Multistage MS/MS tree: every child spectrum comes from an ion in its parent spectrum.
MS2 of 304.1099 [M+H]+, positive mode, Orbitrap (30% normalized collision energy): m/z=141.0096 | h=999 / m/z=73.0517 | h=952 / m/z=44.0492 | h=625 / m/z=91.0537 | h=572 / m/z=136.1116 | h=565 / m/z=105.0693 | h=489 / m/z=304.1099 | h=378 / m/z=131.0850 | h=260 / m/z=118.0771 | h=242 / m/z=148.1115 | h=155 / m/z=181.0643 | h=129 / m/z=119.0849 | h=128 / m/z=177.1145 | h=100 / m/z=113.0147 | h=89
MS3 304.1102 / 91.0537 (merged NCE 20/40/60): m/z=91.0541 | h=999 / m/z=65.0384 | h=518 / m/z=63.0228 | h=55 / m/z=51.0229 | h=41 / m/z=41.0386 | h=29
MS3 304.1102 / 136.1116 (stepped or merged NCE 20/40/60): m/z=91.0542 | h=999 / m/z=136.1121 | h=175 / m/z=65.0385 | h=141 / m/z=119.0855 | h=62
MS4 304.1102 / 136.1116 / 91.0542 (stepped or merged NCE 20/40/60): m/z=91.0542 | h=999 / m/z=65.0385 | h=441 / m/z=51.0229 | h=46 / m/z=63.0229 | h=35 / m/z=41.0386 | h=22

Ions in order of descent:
C17H19ClNO2+, minus C10H12ClNO2 gives C7H7+
C17H19ClNO2+, minus C8H5ClO2 gives C9H14N+, minus C2H7N gives C7H7+
Question: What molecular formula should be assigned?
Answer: C17H18ClNO2
Question: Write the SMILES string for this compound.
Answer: O=C(COc1ccc(Cl)cc1)NCCCc1ccccc1
